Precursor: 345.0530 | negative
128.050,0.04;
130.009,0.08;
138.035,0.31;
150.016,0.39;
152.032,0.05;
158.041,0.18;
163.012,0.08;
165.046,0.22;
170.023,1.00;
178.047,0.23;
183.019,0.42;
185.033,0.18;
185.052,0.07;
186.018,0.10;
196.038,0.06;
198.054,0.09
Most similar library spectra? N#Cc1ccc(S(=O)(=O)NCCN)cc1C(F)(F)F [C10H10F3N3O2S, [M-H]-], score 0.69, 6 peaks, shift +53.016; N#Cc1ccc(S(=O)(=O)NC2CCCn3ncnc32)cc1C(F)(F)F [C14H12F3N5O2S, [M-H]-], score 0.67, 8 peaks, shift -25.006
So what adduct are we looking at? [M-H]-
Formula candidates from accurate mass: C14H13F3N2O3S (+1.1 ppm), C12H24ClO3PS2 (+2.8 ppm), C17H12F2N2O2S (+4.4 ppm), C18H13F2O3P (+9.4 ppm); 121 CHNOPSFCl formulas within 10 ppm
Determine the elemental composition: C14H13F3N2O3S
The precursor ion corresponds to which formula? C14H12F3N2O3S-
What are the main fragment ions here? 170.023 C8H3F3N-; 150.016 C8H2F2N-; 130.009 C8HFN-
2D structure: N(C(=O)C(C)S(=O)(=O)c1ccc(C#N)c(C(F)(F)F)c1)C1CC1
Give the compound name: 2-[4-cyano-3-(trifluoromethyl)benzenesulfonyl]-N-cyclopropylpropanamide
MS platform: Bruker timsTOF Pro 2
Energy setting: 60 eV
CCS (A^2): 170.3
